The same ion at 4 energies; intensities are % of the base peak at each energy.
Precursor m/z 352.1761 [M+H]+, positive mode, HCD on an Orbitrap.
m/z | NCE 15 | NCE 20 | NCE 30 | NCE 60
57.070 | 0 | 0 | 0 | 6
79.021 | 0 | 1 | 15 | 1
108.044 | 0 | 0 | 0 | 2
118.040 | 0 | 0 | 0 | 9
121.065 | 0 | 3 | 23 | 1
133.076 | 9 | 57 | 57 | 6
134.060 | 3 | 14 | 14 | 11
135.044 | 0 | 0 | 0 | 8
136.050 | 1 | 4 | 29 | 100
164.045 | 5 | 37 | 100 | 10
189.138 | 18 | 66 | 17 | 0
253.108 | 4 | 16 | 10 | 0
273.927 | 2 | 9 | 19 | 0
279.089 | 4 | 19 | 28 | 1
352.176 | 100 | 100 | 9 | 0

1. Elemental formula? C19H21N5O2
2. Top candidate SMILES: Cc1cc(C(=O)NCC(C)C)ccc1NC(=O)c1ccc2[nH]ncc2n1
